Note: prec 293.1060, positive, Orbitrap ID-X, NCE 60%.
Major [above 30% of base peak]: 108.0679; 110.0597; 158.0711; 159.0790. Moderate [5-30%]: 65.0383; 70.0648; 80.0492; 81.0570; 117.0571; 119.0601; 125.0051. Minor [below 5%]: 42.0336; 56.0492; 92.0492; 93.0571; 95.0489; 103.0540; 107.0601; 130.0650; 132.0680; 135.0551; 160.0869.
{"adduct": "[M+H]+", "formula": "C13H16N4O2S", "smiles": "c1c(C)ccnc1-n1cc(S(=O)(=O)NC2(C)CC2)cn1"}
